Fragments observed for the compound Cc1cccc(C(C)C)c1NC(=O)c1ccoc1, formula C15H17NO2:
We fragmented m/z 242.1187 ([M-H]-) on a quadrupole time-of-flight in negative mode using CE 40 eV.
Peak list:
67.020 = 100 / 148.112 = 10 / 149.096 = 9 / 174.091 = 24 / 242.119 = 9
Ion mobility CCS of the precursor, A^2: 157.8
